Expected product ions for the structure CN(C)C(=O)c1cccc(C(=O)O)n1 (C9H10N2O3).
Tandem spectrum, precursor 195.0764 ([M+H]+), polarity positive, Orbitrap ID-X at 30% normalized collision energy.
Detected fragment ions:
72.0443; 73 (C3H6NO+),
92.0494; 337 (C6H6N+),
96.0444; 311 (C5H6NO+),
106.0651; 126,
120.0444; 206 (C7H6NO+),
121.0760; 112 (C7H9N2+),
122.0237; 113 (C6H4NO2+),
140.0342; 999,
149.0709; 526 (C8H9N2O+),
167.0816; 454 (C8H11N2O2+),
195.0765; 239 (C9H11N2O3+)
